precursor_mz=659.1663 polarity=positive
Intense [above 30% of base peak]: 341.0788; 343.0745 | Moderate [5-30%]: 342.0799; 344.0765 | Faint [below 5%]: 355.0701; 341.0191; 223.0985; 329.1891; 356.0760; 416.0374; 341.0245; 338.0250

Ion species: [2M+Na]+
What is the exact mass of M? 318.0884
Q: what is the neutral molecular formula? C15H15ClN4O2
2D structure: Cn1cc(Cl)cc1C(=O)Nc1ccc(N2CCCC2=O)cn1
MS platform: Bruker timsTOF Pro 2
Collision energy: 40 eV
CCS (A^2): 240.0
